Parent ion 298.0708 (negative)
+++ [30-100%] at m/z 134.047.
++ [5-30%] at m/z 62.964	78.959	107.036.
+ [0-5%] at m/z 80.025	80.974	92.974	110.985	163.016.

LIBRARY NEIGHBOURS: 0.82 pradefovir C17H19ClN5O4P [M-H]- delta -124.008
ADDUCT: [M-H]-
NEUTRAL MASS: 299.0783
FORMULA: C10H14N5O4P
FRAGMENTS: 163.016 C5H8O4P-; 134.047 C5H4N5-; 78.959 O3P-; 62.964 O2P-
CLASS: Organoheterocyclic compounds > Imidazopyrimidines > Purines and purine derivatives
GROUPS: imidazole, pyrimidine
NAME: Besifovir
SMILES: Nc1ncc2ncn(CC3(OCP(=O)(O)O)CC3)c2n1
INSTRUMENT: Orbitrap ID-X
COLLISION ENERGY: NCE 60
